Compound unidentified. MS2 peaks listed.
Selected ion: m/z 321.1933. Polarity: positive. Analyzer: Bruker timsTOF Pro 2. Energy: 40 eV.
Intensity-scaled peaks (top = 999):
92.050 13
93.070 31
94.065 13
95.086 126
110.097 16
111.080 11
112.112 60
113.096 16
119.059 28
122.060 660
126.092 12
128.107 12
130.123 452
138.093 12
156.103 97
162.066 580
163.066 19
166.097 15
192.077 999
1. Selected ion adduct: [M+H]+
2. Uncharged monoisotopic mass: 320.1848
3. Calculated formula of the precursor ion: C16H25N4O3+
4. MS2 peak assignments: 192.077 C9H10N3O2+, 162.066 C8H8N3O+, 122.060 C7H8NO+
5. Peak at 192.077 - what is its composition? C9H10N3O2+
6. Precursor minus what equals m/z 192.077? C7H15NO
7. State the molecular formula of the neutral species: C16H24N4O3
8. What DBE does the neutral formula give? 7
9. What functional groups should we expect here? alcohol, urea, pyrrolidine, pyrimidine
10. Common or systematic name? 3-(hydroxymethyl)-3,4-dimethyl-N-({5H,7H,8H-pyrano[4,3-d]pyrimidin-2-yl}methyl)pyrrolidine-1-carboxamide
11. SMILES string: CC1CN(C(=O)NCc2ncc3c(n2)CCOC3)CC1(C)CO
